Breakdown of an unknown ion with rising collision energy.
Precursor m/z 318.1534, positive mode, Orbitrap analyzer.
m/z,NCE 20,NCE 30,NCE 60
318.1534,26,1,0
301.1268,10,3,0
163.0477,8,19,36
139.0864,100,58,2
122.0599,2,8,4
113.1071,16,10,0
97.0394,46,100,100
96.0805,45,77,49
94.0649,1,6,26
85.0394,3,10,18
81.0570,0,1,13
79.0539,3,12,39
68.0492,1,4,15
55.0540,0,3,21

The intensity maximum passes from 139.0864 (C7H11N2O+) at low energy to 97.0394 (C4H5N2O+) at high energy.
What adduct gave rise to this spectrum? [M+H]+. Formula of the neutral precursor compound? C13H18F3N5O. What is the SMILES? Cn1nc(C(F)(F)F)cc1CNC(=O)N1CC2CCC2(N)C1.
